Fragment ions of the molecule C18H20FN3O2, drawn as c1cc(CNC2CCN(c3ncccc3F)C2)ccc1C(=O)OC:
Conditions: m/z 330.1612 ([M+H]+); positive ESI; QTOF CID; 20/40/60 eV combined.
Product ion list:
data <- data.frame(mzs = c(77.0392, 90.0469, 91.0545, 96.0249, 118.0417, 121.0653, 123.0357, 125.0514, 137.0515, 149.0598, 153.0718, 163.0670, 165.0826, 180.0936, 302.1305, 330.1619),
  intensities = c(5, 4, 6, 18, 4, 61, 5, 18, 20, 58, 8, 10, 61, 17, 8, 100),
  annotation = c(NA, NA, "C7H7+", "C5H3FN+", NA, "C8H9O+", "C6H4FN2+", "C6H6FN2+", "C7H6FN2+", "C9H9O2+", NA, "C9H8FN2+", "C9H10FN2+", "C9H11FN3+", "C16H17FN3O2+", "C18H21FN3O2+"))
Ion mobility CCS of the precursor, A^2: 171.1
